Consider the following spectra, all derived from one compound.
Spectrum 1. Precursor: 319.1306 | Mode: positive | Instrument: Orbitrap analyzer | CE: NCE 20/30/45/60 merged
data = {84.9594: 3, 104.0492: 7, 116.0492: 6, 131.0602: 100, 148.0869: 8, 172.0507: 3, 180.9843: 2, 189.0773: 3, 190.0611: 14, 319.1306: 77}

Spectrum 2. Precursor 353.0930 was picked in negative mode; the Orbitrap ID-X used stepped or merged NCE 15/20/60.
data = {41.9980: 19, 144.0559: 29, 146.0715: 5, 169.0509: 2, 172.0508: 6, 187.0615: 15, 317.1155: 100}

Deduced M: 318.1233 from 319.1306 as [M+H]+; 318.1236 from 353.0930 as [M+Cl]-.
Give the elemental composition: C17H14N6O
Can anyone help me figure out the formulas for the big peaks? from the [M+H]+ precursor, 148.0869 C8H10N3+, 131.0602 C8H7N2+, 116.0492 C8H6N+
Structure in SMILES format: O=C(NCc1nc2ccccc2[nH]1)c1cc(-c2ccncc2)n[nH]1
